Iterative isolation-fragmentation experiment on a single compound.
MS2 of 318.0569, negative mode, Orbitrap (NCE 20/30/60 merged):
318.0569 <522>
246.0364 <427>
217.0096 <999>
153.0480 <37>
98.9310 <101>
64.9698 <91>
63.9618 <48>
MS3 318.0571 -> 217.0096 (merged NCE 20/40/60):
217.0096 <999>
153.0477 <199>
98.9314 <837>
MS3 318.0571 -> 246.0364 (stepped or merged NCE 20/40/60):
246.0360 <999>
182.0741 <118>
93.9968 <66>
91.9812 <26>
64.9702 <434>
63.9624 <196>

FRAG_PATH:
C13H17ClNO4S- -(C4H7NO2)-> C9H10ClO2S-
C13H17ClNO4S- -(C3H4O2)-> C10H13ClNO2S-
Q: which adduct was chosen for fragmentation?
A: [M-H]-
Q: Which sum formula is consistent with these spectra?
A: C13H18ClNO4S
Q: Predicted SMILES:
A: CC(C)c1ccc(Cl)c(S(=O)(=O)N(C)C(C)C(=O)O)c1
